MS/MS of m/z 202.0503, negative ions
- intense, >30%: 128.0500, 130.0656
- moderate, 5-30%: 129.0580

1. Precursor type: [M-H]-
2. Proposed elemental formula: C11H9NO3
3. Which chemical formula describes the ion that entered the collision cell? C11H8NO3-
4. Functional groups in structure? carboxylic acid; methoxy; benzene ring; pyridine
5. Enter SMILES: COc1c(C(=O)O)cnc2ccccc12
6. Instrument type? Orbitrap ID-X
7. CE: NCE 60
